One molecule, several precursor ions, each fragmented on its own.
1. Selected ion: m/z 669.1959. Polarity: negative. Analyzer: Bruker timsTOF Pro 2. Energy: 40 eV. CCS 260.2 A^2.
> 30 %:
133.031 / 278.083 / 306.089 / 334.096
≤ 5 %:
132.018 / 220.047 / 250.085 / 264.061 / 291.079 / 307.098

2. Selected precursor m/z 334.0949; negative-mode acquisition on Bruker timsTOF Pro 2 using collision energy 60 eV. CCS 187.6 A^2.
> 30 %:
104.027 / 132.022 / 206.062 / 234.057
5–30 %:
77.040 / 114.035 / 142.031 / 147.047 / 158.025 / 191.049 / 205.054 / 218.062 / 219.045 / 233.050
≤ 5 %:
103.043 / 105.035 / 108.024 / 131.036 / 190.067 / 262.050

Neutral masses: 335.1016 from 669.1959 as [2M-H]-; 335.1022 from 334.0949 as [M-H]-.
Question: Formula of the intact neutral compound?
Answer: C17H13N5O3
Question: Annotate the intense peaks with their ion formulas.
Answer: from the [2M-H]- precursor, 334.096 C17H12N5O3-, 133.031 C8H5O2-
Question: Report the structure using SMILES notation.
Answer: COc1cccc2cc(C(=O)Nc3cccc(-c4nnn[nH]4)c3)oc12
